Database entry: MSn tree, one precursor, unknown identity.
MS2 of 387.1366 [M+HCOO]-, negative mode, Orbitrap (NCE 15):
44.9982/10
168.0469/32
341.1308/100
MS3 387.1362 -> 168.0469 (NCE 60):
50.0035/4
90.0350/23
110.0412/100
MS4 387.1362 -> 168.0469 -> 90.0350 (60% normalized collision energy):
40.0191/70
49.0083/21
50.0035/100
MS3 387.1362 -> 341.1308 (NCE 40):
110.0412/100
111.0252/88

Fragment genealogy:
C20H20FN2O5- -(C12H13NO3)-> C8H7FNO2- -(C2H3FO2)-> C6H4N-
C20H20FN2O5- -(CH2O2)-> C19H18FN2O3-
Q: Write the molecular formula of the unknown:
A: C19H19FN2O3
Q: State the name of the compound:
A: rac-2-(4-fluorophenoxy)-N-[(2R,3S)-6-oxo-2-phenylpiperidin-3-yl]acetamide
Q: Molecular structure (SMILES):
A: O=C(COc1ccc(F)cc1)NC1CCC(=O)NC1c1ccccc1
